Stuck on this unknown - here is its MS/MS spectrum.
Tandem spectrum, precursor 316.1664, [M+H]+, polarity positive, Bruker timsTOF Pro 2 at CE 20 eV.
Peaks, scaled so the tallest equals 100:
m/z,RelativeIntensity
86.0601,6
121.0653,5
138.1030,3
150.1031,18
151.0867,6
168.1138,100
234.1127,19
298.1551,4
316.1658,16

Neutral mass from [M+H]+: 316.1664 - 1.0073 = 315.1591 Da.
Of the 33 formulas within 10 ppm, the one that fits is C17H21N3O3 (+2.6 ppm, RDBE 9).
Diagnostic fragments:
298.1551 C17H20N3O2+, loss of water (H2O)
234.1127 C13H16NO3+, loss of C4H6N2
168.1138 C8H14N3O+, loss of C9H8O2
151.0867 C8H11N2O+, loss of C9H11NO2
150.1031 C8H12N3+, loss of C9H10O3
121.0653 C8H9O+, loss of C9H13N3O2
86.0601 C4H8NO+, loss of C13H14N2O2
Portions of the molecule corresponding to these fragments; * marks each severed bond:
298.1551 *CCC(NC(=O)Cc1cccc(OC)c1)C(*)c1cnn(C)c1
234.1127 *C1OCCC1NC(=O)Cc1cccc(OC)c1
168.1138 *NC1CCOC1c1cnn(C)c1
151.0867 *C1CCOC1c1cnn(C)c1
Formula C17H21N3O3 - structure COc1cccc(CC(=O)NC2CCOC2c2cnn(C)c2)c1.
